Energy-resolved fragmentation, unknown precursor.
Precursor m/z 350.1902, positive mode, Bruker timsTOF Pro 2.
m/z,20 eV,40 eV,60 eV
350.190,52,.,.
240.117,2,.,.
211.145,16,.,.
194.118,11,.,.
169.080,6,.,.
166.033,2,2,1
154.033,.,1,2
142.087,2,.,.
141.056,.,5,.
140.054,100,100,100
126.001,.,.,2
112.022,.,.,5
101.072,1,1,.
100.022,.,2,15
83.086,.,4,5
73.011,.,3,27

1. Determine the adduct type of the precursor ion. [M+H]+
2. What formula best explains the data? C18H27N3O2S
3. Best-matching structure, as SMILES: Cc1cnc(C(C)(C)NC(=O)C2CN(C(=O)C3CCCCC3)C2)s1
